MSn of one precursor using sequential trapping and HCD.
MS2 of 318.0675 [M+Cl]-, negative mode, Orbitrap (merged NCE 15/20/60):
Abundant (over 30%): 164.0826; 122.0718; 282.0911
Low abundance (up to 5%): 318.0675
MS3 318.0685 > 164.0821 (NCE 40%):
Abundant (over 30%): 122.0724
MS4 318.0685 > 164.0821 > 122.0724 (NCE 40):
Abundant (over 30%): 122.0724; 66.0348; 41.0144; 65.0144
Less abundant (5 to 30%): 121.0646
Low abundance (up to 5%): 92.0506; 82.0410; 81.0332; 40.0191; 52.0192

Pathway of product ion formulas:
C12H17ClN3O3S- -(C4H7ClO2S)-> C8H10N3O- -(C2H2O)-> C6H8N3-
Formula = C12H17N3O3S
Smiles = CC(=O)Nc1cc(C2CC2)nn1C1CCS(=O)(=O)C1
